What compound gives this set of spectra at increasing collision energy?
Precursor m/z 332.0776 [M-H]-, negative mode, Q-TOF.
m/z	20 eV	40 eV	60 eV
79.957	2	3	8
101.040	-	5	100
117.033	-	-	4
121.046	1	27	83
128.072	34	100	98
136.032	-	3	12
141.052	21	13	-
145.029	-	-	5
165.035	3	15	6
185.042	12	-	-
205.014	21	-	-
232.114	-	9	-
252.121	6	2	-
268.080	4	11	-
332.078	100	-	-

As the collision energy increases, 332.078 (C14H16F2NO4S-) gives way to 101.040 (C8H5-) as the dominant ion.
{"formula": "C14H17F2NO4S", "name": "1-{[4-(difluoromethyl)phenyl]methanesulfonyl}piperidine-2-carboxylic acid", "smiles": "O=C(O)C1CCCCN1S(=O)(=O)Cc1ccc(C(F)F)cc1"}
